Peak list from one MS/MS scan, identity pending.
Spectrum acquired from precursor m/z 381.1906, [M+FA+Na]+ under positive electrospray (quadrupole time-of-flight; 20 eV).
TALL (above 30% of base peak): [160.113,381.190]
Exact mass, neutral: 312.1950. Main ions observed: 160.113 C11H14N+. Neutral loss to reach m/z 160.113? C8H12N3NaO3. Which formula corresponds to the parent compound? C18H24N4O. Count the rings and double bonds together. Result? 9. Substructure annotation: amide, secondary amine, benzene ring, pyrazole. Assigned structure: CC(=O)Nc1ccc(CCNC2CCCc3c2cnn3C)cc1.
